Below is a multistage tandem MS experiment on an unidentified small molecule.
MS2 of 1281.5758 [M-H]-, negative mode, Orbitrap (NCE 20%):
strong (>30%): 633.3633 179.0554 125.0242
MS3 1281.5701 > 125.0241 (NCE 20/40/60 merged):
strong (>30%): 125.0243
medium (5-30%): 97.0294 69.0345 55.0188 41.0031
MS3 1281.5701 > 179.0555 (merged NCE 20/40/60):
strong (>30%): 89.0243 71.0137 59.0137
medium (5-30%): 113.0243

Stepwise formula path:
C59H93O30- -(C53H88O27)-> C6H5O3-
C59H93O30- -(C53H82O24)-> C6H11O6-
formula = C59H94O30
smiles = CC1(C)CCC2(C(=O)OC3OC(COC4OC(COC5OC(CO)C(O)C(O)C5O)C(O)C(O)C4O)C(O)C(OC4OC(CO)C(O)C(O)C4O)C3O)C(O)CC3(C)C(=CCC4C5(C)CCC(OC6OCC(O)C(O)C6O)C(C)(C(=O)O)C5CCC43C)C2C1
reported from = Saponaria officinalis
